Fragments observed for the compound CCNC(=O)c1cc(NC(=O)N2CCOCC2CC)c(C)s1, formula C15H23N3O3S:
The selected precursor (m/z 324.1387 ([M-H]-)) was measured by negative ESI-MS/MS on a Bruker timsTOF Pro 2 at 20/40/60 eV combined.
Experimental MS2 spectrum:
MZ | Intensity | Annotation
324.139 | 100 | C15H22N3O3S-
209.039 | 48 | C9H9N2O2S-
183.060 | 9 | C8H11N2OS-
138.002 | 90 | C6H4NOS-
114.092 | 3 | C6H12NO-
